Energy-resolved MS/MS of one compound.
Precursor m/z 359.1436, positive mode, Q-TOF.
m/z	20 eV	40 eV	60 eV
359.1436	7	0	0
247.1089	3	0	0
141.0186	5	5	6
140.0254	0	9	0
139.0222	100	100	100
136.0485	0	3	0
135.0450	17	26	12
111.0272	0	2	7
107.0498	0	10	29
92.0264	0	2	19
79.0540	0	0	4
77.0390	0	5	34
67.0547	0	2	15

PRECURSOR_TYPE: [M+H]+. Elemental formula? C19H22N2O3S. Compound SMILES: COc1cccc(C(=O)N2CCN(C(=O)c3cc(C)c(C)s3)CC2)c1.
